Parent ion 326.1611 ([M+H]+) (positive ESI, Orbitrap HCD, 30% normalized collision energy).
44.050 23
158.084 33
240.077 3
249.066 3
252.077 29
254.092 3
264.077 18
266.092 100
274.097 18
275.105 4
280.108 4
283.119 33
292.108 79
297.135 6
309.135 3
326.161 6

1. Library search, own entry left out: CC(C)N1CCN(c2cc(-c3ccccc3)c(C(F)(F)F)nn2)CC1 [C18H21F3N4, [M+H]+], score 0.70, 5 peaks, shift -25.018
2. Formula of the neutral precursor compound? C17H19N5O2
3. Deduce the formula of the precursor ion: C17H20N5O2+
4. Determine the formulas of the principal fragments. 292.108 C17H14N3O2+, 283.119 C15H15N4O2+, 274.097 C17H12N3O+, 266.092 C15H12N3O2+, 264.077 C15H10N3O2+, 252.077 C14H10N3O2+, 158.084 C10H10N2+, 44.050 C2H6N+
5. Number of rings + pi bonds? 11
6. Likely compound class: Organoheterocyclic compounds > Isoquinolines and derivatives > Isoquinoline quinones
7. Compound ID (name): Pixantrone
8. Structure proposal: C(N)CNc1ccc(NCCN)c2c1C(=O)c1cnccc1C2=O
